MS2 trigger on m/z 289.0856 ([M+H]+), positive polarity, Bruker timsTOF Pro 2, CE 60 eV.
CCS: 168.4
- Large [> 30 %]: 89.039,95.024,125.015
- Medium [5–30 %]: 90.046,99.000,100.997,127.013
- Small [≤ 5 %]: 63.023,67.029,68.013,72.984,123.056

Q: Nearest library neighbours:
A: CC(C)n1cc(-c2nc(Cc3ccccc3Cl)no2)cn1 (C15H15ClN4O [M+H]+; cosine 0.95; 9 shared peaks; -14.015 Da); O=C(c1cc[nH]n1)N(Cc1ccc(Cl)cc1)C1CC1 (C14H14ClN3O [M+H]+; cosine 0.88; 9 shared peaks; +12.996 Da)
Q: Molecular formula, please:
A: C14H13ClN4O
Q: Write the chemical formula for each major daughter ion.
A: 125.015 C7H6Cl+; 90.046 C7H6+; 89.039 C7H5+; 68.013 C3H2NO+
Q: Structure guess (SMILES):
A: CCn1cc(-c2nc(Cc3ccc(Cl)cc3)no2)cn1
Q: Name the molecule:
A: 3-[(4-chlorophenyl)methyl]-5-(1-ethyl-1H-pyrazol-4-yl)-1,2,4-oxadiazole
